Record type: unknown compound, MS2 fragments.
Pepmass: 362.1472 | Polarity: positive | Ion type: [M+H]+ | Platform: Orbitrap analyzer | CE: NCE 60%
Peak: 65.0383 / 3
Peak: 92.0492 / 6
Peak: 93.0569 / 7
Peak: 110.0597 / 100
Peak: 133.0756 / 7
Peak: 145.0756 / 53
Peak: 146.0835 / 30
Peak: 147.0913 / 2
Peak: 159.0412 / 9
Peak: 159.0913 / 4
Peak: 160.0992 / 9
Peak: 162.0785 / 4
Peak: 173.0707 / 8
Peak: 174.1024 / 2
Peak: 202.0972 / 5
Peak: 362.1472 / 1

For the [M+H]+ case the neutral comes to 362.1472 - 1.0073 = 361.1399 Da.
Only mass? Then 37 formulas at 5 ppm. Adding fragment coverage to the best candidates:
C17H15N9O -0.1 ppm, 100%
C19H18F3N3O -0.8 ppm, 100%
C14H16FN9O2 -3.3 ppm, 100%
C16H19F4N3O2 -3.9 ppm, 100%
Same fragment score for C19H18F3N3O and C17H15N9O; reported formula C19H18F3N3O (error -0.8 ppm, RDBE 11).
Major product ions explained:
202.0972 C11H12N3O+, loss of C8H7F3
173.0707 C10H9N2O+, loss of C9H10F3N
159.0412 C8H6F3+, loss of C11H13N3O
146.0835 C9H10N2+, loss of C10H9F3NO
145.0756 C9H9N2+, loss of C10H10F3NO
133.0756 C8H9N2+, loss of C11H10F3NO
Fragment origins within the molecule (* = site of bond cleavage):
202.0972 *N(C)C(=O)c1c(C)nc2cc(C)ccn12
173.0707 *C(=O)c1c(C)nc2cc(C)ccn12
159.0412 *Cc1cccc(C(F)(F)F)c1
146.0835 *c1c(C)nc2cc(C)ccn12
We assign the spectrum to N,2,7-trimethyl-N-[3-(trifluoromethyl)benzyl]imidazo[1,2-a]pyridine-3-carboxamide, formula C19H18F3N3O, SMILES Cc1ccn2c(C(=O)N(C)Cc3cccc(C(F)(F)F)c3)c(C)nc2c1.
